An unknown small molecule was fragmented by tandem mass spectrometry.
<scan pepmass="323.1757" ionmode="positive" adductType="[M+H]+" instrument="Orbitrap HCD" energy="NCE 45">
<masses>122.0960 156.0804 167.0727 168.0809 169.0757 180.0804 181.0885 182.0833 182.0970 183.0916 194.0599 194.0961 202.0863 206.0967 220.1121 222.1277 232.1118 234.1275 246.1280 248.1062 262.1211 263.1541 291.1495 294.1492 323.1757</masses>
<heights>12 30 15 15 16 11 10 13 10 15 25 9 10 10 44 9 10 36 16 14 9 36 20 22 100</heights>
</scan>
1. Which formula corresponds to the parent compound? C20H22N2O2
2. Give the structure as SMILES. CC=C1CN2CCC34C(=Nc5ccccc53)C2CC1C4C(=O)OC
3. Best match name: Strictamine
